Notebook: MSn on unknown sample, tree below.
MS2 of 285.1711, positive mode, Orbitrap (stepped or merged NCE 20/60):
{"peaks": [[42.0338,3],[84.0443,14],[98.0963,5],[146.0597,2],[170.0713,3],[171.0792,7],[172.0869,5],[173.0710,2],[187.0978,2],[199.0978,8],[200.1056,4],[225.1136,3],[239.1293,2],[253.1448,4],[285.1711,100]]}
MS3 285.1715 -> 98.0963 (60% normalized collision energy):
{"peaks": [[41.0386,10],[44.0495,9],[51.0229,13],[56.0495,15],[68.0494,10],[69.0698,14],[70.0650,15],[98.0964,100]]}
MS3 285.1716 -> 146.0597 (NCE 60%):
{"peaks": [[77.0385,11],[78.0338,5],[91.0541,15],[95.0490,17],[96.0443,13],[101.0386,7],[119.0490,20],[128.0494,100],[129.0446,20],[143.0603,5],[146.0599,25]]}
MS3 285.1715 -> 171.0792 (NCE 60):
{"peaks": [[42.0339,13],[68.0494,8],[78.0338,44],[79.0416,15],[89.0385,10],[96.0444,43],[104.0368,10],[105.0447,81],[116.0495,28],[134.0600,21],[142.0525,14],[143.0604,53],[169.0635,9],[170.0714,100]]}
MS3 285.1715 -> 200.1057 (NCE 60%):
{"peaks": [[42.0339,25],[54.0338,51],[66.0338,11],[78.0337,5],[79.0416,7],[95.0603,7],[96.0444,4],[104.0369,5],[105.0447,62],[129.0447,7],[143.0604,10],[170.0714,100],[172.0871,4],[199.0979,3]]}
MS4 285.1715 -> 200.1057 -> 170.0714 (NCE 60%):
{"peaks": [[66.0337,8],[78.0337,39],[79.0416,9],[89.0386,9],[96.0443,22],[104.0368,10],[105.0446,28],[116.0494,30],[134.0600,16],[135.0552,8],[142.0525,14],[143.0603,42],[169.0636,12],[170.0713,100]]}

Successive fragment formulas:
C16H21N4O+ -(C10H9N3O)-> C6H12N+
C16H21N4O+ -(C6H12NO)-> C10H9N3+
C16H21N4O+ -(C5H9O)-> C11H12N4+ -(CH4N)-> C10H8N3+
{"adduct": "[M+H]+", "formula": "C16H20N4O", "smiles": "Cc1cc(N2CCC(CO)CC2)nc(-c2cccnc2)n1"}
